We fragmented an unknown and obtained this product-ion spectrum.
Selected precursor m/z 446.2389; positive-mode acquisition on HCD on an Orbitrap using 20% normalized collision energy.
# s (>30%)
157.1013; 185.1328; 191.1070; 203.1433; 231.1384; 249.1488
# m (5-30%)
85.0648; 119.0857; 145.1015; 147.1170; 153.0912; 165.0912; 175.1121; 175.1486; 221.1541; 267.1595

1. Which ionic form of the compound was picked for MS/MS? [M+NH4]+
2. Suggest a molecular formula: C21H32O9
3. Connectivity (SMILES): C=CC1(C)CC(O)C2C(C)C(=O)OC2C1C(C)=COC1OC(CO)C(O)C(O)C1O
